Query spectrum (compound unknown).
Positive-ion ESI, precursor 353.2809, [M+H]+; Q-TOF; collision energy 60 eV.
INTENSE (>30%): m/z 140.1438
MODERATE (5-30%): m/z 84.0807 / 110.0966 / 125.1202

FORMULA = C20H36N2O3
SMILES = C1CCN(C(C(=O)NC2CC(OCC)C23CCOCC3)C(C)C)CC1
